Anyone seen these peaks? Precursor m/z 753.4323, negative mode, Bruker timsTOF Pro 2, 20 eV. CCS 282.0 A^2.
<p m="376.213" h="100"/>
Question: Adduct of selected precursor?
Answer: [2M-H]-
Question: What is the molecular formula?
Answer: C21H31NO5
Question: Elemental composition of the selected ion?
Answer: C42H61N2O10-
Question: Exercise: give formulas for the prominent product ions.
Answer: 376.213 C21H30NO5-
